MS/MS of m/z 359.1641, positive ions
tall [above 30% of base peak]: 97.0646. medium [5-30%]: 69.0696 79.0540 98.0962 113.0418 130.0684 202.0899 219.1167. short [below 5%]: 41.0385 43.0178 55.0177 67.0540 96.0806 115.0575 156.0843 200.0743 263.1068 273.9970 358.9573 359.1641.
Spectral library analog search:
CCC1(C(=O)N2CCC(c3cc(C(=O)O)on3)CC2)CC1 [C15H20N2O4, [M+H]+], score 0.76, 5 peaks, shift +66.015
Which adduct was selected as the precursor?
[M+H]+
What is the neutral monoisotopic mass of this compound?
358.1562
MolecularFormula:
C16H26N2O5S
Name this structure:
Cilastatin
Structure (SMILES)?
CC1(C)CC1C(=O)NC(=CCCCCSCC(N)C(=O)O)C(=O)O
Which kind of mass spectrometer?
Orbitrap ID-X
Which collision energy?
NCE 20/30/60 merged
